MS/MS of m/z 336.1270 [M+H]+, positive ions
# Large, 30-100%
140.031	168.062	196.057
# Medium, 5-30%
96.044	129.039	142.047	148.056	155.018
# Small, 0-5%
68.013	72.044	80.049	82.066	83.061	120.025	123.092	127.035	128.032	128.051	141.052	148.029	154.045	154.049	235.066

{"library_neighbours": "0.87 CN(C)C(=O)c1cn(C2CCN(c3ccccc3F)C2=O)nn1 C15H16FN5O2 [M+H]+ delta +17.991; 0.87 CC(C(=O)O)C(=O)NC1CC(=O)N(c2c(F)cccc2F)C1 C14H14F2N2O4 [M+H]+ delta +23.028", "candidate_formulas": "C15H15F2N5O2 (+1.0 ppm), C18H17N5S (-2.2 ppm), C14H19F2NO6 (+5.0 ppm); 61 CHNOPSFCl formulas within 10 ppm", "formula": "C15H15F2N5O2", "rdbe": "10", "name": "1-[1-(2,6-difluorophenyl)-2-oxopyrrolidin-3-yl]-N,N-dimethyl-1H-1,2,3-triazole-4-carboxamide", "smiles": "CN(C)C(=O)c1cn(C2CCN(c3c(F)cccc3F)C2=O)nn1", "instrument": "Bruker timsTOF Pro 2", "collision_energy": "40 eV", "ccs": "176.7"}
